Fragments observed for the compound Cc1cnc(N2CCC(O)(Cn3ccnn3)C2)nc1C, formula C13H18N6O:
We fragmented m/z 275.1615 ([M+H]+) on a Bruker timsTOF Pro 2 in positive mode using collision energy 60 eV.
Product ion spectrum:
mass = 80.050; 82.066; 92.038; 93.045; 94.066; 95.062; 107.061; 109.077; 124.088; 136.087; 148.087; 150.103; 160.088; 162.103; 188.119; 190.135
I(rel) = 91; 8; 13; 7; 28; 7; 100; 22; 11; 65; 33; 19; 8; 8; 13; 7
label = C5H6N+; C5H8N+; C5H4N2+; C5H5N2+; -; C5H7N2+; C6H7N2+; C6H9N2+; C6H10N3+; C7H10N3+; C8H10N3+; C8H12N3+; C9H10N3+; C9H12N3+; C11H14N3+; C11H16N3+
